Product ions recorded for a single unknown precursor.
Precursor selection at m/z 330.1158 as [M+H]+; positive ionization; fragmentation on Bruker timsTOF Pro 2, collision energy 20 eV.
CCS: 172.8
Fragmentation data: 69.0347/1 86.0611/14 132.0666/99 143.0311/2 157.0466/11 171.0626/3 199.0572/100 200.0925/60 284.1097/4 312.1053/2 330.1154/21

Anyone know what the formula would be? C15H17F2NO5. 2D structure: O=C(O)C1COCCN1C(=O)CCCOc1ccc(F)cc1F.
